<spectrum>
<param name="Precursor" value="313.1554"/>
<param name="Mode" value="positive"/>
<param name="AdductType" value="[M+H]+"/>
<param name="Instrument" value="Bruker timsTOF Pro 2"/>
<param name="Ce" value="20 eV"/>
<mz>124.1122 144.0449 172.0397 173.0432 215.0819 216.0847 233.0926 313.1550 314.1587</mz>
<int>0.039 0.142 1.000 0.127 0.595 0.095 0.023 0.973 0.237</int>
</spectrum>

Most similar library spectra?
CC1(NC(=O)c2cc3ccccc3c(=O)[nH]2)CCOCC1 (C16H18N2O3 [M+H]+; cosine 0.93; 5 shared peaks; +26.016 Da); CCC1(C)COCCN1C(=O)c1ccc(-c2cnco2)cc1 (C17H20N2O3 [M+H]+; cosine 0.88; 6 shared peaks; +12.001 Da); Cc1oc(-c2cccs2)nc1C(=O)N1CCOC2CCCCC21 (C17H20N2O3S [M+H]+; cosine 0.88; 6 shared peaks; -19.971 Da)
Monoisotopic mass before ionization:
312.1474
Formulas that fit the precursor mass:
C12H26Cl2N4O (-0.8 ppm), C18H20N2O3 (+2.3 ppm), C11H17FN8O2 (+7.3 ppm), C18H23ClF2 (+8.0 ppm), C11H25N2O6P (+9.9 ppm); 36 CHNOPSFCl formulas within 10 ppm
Composition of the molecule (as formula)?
C18H20N2O3
Note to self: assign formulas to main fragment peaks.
215.0819 C12H11N2O2+, 172.0397 C10H6NO2+, 144.0449 C9H6NO+, 124.1122 C8H14N+
Top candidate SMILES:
O=C(c1cc2ccccc2c(=O)[nH]1)N1CCOC2CCCCC21
